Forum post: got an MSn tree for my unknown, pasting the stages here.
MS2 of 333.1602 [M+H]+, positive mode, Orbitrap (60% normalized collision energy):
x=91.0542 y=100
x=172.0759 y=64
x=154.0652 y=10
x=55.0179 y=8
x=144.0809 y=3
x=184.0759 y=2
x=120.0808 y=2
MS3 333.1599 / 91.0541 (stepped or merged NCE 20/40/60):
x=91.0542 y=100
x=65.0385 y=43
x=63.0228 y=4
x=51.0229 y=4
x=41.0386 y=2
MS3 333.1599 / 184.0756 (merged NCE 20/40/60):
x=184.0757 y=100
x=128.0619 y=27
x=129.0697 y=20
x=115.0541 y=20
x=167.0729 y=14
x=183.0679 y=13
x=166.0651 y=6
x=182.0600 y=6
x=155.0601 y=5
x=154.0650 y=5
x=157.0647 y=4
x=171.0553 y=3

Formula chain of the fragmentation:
C21H21N2O2+, minus C14H14N2O2 gives C7H7+
C21H21N2O2+, minus C9H11NO gives C12H10NO+
Formula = C21H20N2O2
Smiles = CC(=O)Nc1cccc2ccc3c(c12)CN(Cc1ccccc1)CO3
